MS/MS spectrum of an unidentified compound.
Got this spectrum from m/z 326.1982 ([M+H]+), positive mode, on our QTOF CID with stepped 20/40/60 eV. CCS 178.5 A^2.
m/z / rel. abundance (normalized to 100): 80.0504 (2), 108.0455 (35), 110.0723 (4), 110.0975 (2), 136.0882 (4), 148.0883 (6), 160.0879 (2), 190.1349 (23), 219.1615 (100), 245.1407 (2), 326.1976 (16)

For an [M+H]+ ion, the uncharged species has mass 326.1982 - 1.0073 = 325.1909 Da.
Of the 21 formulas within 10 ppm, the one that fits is C18H23N5O (+2.0 ppm, RDBE 10).
Explained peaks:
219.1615 C12H19N4+, loss of C6H5NO
190.1349 C11H16N3+, loss of C7H8N2O
148.0883 C8H10N3+, loss of C10H14N2O
110.0723 C5H8N3+, loss of C13H16N2O
108.0455 C6H6NO+, loss of C12H18N4
The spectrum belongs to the C18H23N5O compound Cc1c[nH]cc1C(=O)N1CC(c2nc(C3CC3)n[nH]2)C(C2CC2)C1.
